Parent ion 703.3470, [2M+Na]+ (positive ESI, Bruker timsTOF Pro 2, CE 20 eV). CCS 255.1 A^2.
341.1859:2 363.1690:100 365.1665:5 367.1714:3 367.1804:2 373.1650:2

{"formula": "C20H24N2O3"}
